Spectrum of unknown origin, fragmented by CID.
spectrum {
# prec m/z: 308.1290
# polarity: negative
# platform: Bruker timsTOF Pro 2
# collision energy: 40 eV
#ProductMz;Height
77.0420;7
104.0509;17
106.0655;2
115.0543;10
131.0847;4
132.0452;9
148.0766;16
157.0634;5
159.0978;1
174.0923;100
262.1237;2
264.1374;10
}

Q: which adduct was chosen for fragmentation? [M-H]-
If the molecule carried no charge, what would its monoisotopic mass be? 309.1365
Formula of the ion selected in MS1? C19H18NO3-
Candidate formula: C19H19NO3
RDBE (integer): 11
Functional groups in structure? carboxylic acid, amide, benzene ring
Structural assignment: C(=O)(O)c1cccc(CNC(=O)CC2CCc3ccccc32)c1
